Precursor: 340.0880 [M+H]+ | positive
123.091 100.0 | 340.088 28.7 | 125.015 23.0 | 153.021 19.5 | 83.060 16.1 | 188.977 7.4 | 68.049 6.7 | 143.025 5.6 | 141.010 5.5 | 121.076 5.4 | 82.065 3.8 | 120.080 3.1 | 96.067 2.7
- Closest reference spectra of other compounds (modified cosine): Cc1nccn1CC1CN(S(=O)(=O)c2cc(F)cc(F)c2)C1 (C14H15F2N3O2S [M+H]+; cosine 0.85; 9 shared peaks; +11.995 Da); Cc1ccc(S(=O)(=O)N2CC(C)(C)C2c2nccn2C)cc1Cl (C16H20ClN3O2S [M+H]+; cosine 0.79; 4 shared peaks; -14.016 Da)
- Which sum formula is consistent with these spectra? C15H18ClN3O2S
- Ion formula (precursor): C15H19ClN3O2S+
- Structure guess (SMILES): Cc1c(Cl)cccc1S(=O)(=O)N1CC(Cn2ccnc2C)C1
- Which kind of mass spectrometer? Orbitrap ID-X
- Collision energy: NCE 45
